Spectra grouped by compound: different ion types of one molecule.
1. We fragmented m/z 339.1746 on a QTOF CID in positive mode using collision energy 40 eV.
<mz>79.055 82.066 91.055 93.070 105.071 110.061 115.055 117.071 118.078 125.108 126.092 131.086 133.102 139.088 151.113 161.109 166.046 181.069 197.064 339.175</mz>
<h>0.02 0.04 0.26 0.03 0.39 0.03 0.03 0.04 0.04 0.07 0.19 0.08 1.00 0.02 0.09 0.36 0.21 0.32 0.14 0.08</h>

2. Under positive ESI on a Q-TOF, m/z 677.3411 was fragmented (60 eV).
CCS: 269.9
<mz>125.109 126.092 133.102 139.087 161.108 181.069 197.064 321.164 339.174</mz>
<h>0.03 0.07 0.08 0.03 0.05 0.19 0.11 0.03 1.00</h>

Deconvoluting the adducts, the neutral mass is 338.1673 from 339.1746 as [M+H]+; 338.1669 from 677.3411 as [2M+H]+.
Neutral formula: C17H26N2O3S. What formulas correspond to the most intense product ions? from the [M+H]+ precursor, 197.064 C10H13O2S+; 181.069 C10H13OS+; 166.046 C9H10OS+; 133.102 C10H13+; 126.092 C7H12NO+. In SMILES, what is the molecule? CN1CCC(CNS(=O)(=O)c2ccc(C(C)(C)C)cc2)CC1=O.
